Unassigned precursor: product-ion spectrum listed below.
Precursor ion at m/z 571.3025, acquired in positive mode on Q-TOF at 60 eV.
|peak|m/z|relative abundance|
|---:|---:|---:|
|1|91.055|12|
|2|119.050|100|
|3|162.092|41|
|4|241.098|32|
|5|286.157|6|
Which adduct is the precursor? [2M+H]+. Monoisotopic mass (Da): 285.1477. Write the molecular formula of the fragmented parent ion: C32H39N6O4+. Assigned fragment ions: 241.098 C14H13N2O2+, 162.092 C10H12NO+, 119.050 C8H7O+. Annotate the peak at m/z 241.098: C14H13N2O2+. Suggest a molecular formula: C16H19N3O2. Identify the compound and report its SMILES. n1cn(Cc2cccc(C(=O)N(C)C)c2)c(=O)c(C)c1C.
